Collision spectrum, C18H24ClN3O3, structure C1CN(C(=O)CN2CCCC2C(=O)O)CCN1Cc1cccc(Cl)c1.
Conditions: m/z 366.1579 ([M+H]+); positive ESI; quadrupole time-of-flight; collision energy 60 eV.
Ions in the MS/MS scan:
# LOW, ≤ 5 %
110.0605
# MID, 5–30 %
70.0660, 82.0657, 84.0814, 125.0160
# HIGH, > 30 %
100.0763, 128.0715
CCS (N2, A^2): 183.7
